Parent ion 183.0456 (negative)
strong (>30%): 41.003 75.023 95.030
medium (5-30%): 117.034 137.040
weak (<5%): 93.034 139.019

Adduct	[M-H]-
Formula	C9H9FO3
Groups	carboxylic acid; alcohol; benzene ring; aryl fluoride
Smiles	C(=O)(O)C(C)(O)c1cccc(F)c1
Instrument	Orbitrap ID-X
Collision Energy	NCE 60%
